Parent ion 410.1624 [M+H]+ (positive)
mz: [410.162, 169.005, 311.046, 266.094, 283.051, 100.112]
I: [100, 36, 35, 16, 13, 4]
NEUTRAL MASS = 409.1557
FORMULA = C23H24ClN3O2
FRAGMENTS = 266.094 C14H17ClNO2+, 169.005 C8H6ClO2+, 100.112 C6H14N+
SMILES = COc1ccc(Cl)cc1C(=O)N1CCC(Cn2ccnc2-c2ccccc2)CC1
INSTRUMENT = Orbitrap ID-X
COLLISION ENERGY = NCE 20%
